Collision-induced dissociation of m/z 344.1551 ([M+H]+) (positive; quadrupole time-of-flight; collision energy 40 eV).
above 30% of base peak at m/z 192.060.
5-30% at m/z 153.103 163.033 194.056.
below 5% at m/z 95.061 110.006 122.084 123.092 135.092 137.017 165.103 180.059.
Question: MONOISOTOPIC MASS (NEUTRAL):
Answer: 343.1467
Question: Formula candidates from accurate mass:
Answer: C17H21N5OS (+3.3 ppm), C19H22ClN3O (+7.8 ppm), C18H22N3O2P (+8.3 ppm); 48 CHNOPSFCl formulas within 10 ppm
Question: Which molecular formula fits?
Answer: C17H21N5OS
Question: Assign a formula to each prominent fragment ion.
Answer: 192.060 C9H10N3S+, 165.103 C9H13N2O+, 163.033 C8H7N2S+, 153.103 C8H13N2O+, 137.017 C6H5N2S+, 123.092 C7H11N2+
Question: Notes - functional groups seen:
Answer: thiophene, pyrazole, pyrimidine
Question: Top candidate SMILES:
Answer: CCc1nc(NCC2CCOC2c2ccnn2C)c2ccsc2n1
